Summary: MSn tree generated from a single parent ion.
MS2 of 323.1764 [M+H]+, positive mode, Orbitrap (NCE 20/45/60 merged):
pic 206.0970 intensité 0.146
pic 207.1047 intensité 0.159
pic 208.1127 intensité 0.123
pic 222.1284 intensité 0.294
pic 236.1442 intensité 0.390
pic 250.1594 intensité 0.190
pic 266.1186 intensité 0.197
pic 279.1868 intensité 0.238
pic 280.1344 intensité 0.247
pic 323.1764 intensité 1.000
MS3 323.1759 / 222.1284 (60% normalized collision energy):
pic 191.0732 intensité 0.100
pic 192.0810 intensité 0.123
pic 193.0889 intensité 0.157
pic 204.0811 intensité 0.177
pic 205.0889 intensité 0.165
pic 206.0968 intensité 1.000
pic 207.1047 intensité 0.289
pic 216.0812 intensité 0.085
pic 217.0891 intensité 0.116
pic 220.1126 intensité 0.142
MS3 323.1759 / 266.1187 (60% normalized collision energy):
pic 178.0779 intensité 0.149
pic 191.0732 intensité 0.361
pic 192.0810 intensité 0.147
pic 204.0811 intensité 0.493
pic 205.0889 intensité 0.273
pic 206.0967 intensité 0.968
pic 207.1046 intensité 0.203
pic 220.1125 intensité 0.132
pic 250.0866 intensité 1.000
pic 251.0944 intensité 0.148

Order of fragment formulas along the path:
C20H23N2O2+, minus C4H7NO2 gives C16H16N+
C20H23N2O2+, minus C3H7N gives C17H16NO2+
Formula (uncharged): C20H22N2O2
Please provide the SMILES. CCC12C=C(C(=O)O)n3c4c(c5ccccc53)CCN(CCC1)C42
Title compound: Apovincaminic acid
